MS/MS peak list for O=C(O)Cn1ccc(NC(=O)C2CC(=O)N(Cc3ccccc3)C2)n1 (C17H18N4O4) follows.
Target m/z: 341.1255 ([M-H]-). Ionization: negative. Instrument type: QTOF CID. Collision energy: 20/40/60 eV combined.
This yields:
341.1252;258 297.1359;522 217.0978;1000 200.0712;69 193.0729;51 188.0712;34 178.0618;58 98.0242;506
Collision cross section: 178.2
